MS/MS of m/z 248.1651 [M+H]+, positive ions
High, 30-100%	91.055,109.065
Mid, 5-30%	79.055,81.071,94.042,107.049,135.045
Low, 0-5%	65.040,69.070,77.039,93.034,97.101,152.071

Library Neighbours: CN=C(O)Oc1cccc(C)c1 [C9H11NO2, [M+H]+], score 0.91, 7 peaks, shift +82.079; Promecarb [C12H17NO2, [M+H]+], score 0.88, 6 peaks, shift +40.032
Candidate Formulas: C8H21N7S (-0.4 ppm), C12H22FNO3 (-2.2 ppm), C15H21NO2 (+2.4 ppm), C10H22ClN5 (+5.9 ppm), C8H18FN7O (+8.6 ppm)
Formula: C15H21NO2
Fragments: 135.045 C8H7O2+, 109.065 C7H9O+, 107.049 C7H7O+, 91.055 C7H7+, 81.071 C6H9+
Groups: amide; benzene ring
Smiles: Cc1ccc(C(N)=O)cc1OCCC1CCCC1
Instrument: Bruker timsTOF Pro 2
Collision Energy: 40 eV
Ccs: 170.7
